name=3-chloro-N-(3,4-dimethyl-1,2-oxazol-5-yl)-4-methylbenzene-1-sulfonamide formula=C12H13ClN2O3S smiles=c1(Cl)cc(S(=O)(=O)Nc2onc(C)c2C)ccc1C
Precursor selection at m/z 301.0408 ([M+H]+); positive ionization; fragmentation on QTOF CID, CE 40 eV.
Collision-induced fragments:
71.0367 <0.14> / 87.0015 <0.28> / 89.0387 <0.15> / 95.0606 <0.15> / 98.9999 <0.07> / 111.0551 <0.08> / 112.0637 <0.34> / 125.0157 <1.00> / 146.0728 <0.07> / 160.0888 <0.07>
